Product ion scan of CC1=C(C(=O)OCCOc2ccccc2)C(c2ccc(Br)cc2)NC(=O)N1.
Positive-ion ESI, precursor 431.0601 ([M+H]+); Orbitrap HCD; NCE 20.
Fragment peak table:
[388.054, 816] [C19H19BrNO3+]
[337.018, 1000] [C14H14BrN2O3+]
[292.992, 753] [C12H10BrN2O2+]
[249.986, 702] [C11H9BrNO+]
[209.955, 284] [C8H5BrNO+]
